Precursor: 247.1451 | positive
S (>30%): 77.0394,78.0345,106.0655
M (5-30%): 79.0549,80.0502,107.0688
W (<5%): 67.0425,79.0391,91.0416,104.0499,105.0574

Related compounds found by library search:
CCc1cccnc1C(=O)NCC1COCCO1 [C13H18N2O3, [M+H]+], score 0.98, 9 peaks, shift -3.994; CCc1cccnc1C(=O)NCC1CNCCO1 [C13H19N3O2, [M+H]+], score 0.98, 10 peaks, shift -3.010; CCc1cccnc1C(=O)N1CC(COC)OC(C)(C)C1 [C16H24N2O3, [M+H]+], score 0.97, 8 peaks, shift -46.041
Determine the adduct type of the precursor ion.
[M+H]+
Formula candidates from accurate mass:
C11H19FN2O3 (-0.6 ppm), C13H23ClO2 (-3.4 ppm), C14H18N2O2 (+4.0 ppm); 8 CHNOPSFCl formulas within 10 ppm
Formula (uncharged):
C14H18N2O2
Q: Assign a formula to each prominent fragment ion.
106.0655 C7H8N+, 80.0502 C5H6N+, 79.0549 C6H7+, 78.0345 C5H4N+, 77.0394 C6H5+
Structure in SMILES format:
CCc1cccnc1C(=O)N1CC(O)C2(CC2)C1
Instrument:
Bruker timsTOF Pro 2
Which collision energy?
60 eV
Collision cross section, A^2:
154.8
